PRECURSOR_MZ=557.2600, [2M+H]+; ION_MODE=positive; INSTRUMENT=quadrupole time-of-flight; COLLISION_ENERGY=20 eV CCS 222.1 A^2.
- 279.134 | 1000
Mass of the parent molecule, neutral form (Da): 278.1267
What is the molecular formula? C14H18N2O4
Formula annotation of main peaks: 279.134 C14H19N2O4+
